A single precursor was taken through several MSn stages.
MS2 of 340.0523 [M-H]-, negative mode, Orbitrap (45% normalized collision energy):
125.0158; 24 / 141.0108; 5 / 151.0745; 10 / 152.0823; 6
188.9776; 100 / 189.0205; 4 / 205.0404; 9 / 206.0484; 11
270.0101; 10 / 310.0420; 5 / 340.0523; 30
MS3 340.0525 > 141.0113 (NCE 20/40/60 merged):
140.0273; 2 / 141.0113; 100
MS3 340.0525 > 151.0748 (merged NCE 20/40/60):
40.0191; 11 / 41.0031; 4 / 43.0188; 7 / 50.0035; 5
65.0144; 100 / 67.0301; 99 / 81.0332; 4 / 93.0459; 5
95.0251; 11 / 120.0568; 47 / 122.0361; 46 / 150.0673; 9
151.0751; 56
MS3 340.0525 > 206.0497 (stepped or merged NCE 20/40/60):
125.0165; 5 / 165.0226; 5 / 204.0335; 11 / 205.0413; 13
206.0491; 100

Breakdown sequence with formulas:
C14H15ClN3O3S- -(C7H6ClO2S)-> C7H9N3O-
Formula: C14H16ClN3O3S
Smiles: Cc1cc(S(=O)(=O)Nc2ccnn2C2CCOC2)ccc1Cl
